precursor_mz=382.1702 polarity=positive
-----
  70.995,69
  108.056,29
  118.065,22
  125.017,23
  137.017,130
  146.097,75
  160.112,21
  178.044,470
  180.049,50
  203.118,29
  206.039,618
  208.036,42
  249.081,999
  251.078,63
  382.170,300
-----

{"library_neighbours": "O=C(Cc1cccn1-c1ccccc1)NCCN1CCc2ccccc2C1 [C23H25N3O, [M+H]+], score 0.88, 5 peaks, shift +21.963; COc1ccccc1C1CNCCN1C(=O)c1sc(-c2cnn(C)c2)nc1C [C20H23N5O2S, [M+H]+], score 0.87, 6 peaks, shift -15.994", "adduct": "[M+H]+", "neutral_mass": "381.1623", "candidate_formulas": "C14H22F3N5O4 (+1.4 ppm), C20H23N5OS (+1.6 ppm), C11H26F3N5O4S (-7.4 ppm), C16H26ClF6N (-7.5 ppm), C17H24ClF4N3 (+9.0 ppm); 78 CHNOPSFCl formulas within 10 ppm", "formula": "C20H23N5OS", "fragments": "249.081 C11H13N4OS+; 206.039 C9H8N3OS+; 178.044 C8H8N3S+; 146.097 C10H12N+; 137.017 C6H5N2S+", "smiles": "c1ccc2c(c1)CC(C)N2CCNC(=O)c1sc(-c2cnn(C)c2)nc1C", "instrument": "Bruker timsTOF Pro 2", "collision_energy": "stepped 20/40/60 eV", "ccs": "198.5"}
